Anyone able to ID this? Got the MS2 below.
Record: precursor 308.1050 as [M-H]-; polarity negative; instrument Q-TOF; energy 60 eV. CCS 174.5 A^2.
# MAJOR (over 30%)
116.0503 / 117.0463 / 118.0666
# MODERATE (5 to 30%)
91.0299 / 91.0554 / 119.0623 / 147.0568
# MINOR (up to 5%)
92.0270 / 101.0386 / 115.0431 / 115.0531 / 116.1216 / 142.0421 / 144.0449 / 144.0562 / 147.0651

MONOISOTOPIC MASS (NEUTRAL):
309.1113
Precursor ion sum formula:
C17H14N3O3-
Major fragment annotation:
147.0568 C8H7N2O-, 119.0623 C7H7N2-, 118.0666 C8H8N-, 117.0463 C7H5N2-, 116.0503 C8H6N-
Write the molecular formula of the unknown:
C17H15N3O3
Elucidated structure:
O=C(NC(Cc1ccccc1)C(=O)O)c1ccc2nccn2c1
